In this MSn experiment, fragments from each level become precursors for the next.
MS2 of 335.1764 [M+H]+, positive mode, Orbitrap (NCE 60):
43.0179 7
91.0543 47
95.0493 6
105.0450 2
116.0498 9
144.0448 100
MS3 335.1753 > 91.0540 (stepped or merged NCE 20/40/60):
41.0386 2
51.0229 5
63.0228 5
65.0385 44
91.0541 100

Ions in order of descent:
C21H23N2O2+ -(C14H16N2O2)-> C7H7+
{"formula": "C21H22N2O2", "smiles": "Cc1onc(-c2ccccc2)c1C(=O)NC(C)CCc1ccccc1"}
